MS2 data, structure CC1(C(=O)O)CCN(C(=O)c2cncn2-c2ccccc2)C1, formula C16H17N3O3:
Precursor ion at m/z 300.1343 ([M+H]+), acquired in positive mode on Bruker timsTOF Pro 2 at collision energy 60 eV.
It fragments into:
m/z:
77.039,84.081,89.039,104.050,116.050,143.061,145.076,171.056
Rel. Int.:
13.3,15.6,12.3,12.1,100.0,14.9,17.3,28.4
assignment:
C6H5+,C5H10N+,-,-,-,C9H7N2+,C9H9N2+,C10H7N2O+
Collision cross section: 168.3
